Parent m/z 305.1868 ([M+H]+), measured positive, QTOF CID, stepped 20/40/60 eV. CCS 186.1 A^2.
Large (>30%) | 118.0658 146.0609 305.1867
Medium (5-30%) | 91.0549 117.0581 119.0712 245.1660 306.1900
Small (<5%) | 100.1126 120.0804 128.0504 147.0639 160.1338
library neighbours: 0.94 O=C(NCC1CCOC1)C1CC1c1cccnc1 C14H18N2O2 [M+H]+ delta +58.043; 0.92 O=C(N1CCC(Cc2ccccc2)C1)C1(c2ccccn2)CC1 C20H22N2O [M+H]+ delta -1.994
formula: C17H24N2O3
smiles: c1ccc(C2CC2C(=O)NC(C(=O)OC)C(CC)CC)cn1
